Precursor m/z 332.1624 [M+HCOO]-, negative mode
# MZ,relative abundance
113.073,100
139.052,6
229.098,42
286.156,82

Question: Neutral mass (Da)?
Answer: 287.1634
Question: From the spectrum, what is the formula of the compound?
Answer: C16H21N3O2
Question: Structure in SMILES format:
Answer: C=CCNC(=O)CNC(=O)NCc1ccc2c(c1)CCC2
Question: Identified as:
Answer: 2-({[(2,3-dihydro-1H-inden-5-yl)methyl]carbamoyl}amino)-N-(prop-2-en-1-yl)acetamide
Question: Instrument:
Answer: Bruker timsTOF Pro 2
Question: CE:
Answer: 20 eV
Question: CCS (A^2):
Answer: 183.7
